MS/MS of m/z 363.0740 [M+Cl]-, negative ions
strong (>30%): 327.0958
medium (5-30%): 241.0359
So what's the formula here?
C18H17FN2OS
Give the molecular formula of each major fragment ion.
327.0958 C18H16FN2OS-; 241.0359 C14H8FNS-
Predicted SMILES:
CC(=O)NCCSc1c(-c2ccc(F)cc2)[nH]c2ccccc12
Which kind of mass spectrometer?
Orbitrap ID-X
Collision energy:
15% (normalized)
